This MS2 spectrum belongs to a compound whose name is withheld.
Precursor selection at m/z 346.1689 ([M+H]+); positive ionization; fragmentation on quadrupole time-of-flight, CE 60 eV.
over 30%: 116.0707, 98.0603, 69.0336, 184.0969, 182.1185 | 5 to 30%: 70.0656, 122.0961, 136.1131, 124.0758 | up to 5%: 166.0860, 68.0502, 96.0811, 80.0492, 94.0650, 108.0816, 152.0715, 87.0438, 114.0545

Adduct [M+H]+ -> M = 346.1689 - 1.0073 = 345.1616 Da
47 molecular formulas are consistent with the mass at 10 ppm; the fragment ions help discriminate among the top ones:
C14H21F2N5O3 +1.1 ppm, 100%
C16H27NO5S +1.8 ppm, 100%
C17H20FN5O2 +4.4 ppm, 100%
C16H24FNO6 +8.3 ppm, 100%
C14H21F2N5O3 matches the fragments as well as C16H27NO5S; still, the formula is C16H27NO5S (+1.8 ppm, RDBE 4).
Explained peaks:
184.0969 C9H14NO3+, loss of C7H14O2S
182.1185 C10H16NO2+, loss of C6H12O3S
136.1131 C9H14N+, loss of C7H14O5S
124.0758 C7H10NO+, loss of C9H18O4S
122.0961 C8H12N+, loss of C8H16O5S
116.0707 C5H10NO2+, loss of C11H18O3S
98.0603 C5H8NO+, loss of C11H20O4S
70.0656 C4H8N+, loss of C12H20O5S; pyrrolinium (proline/pyrrolidine immonium)
69.0336 C4H5O+, loss of C12H23NO4S
Our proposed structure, CC(C)C(C(=O)N1CCC(C(=O)O)C1)S(=O)(=O)C1CCCCC1, matches the formula C16H27NO5S.
Some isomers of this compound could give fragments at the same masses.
